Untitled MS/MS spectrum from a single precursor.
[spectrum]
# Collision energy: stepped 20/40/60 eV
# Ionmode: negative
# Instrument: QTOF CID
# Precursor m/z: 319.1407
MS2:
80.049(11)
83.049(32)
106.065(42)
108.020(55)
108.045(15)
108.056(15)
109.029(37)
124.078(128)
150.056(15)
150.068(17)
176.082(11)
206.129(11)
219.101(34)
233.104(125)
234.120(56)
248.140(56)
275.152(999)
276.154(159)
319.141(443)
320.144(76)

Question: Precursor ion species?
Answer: [M-H]-
Question: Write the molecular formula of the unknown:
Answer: C15H20N4O4
Question: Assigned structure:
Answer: Cc1noc(C)c1C(C)C(=O)Nc1cnn(C(C)(C)C(=O)O)c1
